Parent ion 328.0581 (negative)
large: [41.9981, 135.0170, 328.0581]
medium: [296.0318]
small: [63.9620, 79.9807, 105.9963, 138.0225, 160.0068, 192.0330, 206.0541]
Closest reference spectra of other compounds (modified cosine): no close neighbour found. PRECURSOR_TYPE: [M-H]-. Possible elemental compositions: C10H14F3N3O4S (-1.0 ppm), C13H13F2N3O3S (+2.5 ppm), C10H18Cl2FN5S (+3.0 ppm), C11H15F4N3S2 (+3.1 ppm), C13H16FN3O2S2 (-4.3 ppm); 40 CHNOPSFCl formulas within 5 ppm. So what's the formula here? C10H14F3N3O4S. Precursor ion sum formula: C10H13F3N3O4S-. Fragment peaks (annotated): 296.0318 C9H9F3N3O3S-; 138.0225 C3H8NO3S-; 135.0170 C4H2F3N2-; 105.9963 C2H4NO2S-; 41.9981 CNO-. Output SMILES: COCCS(=O)(=O)NC(=O)C(C)n1ccc(C(F)(F)F)n1. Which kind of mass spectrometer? Orbitrap ID-X. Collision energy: NCE 20/45/60 merged.
